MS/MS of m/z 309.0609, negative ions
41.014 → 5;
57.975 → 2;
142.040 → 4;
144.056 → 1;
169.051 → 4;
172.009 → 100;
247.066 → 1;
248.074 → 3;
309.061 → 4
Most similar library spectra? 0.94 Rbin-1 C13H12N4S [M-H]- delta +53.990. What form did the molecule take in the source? [M-H]-. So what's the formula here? C16H11FN4S. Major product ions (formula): 169.051 C9H5N4-. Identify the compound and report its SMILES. Fc1ccc(CSc2nnc3c(n2)[nH]c2ccccc23)cc1. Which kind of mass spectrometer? Orbitrap ID-X. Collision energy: NCE 45.
